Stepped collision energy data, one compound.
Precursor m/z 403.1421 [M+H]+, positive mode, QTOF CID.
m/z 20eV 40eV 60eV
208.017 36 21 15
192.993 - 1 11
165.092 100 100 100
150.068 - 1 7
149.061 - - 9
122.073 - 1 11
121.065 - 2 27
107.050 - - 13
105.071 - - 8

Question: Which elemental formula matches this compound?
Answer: C21H23ClN2O4
Question: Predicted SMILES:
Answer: COc1cc2c(C(=O)N(C)Cc3cc(OC)c(OC)cc3C)c[nH]c2cc1Cl
Question: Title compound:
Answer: 6-chloro-N-[(4,5-dimethoxy-2-methylphenyl)methyl]-5-methoxy-N-methyl-1H-indole-3-carboxamide
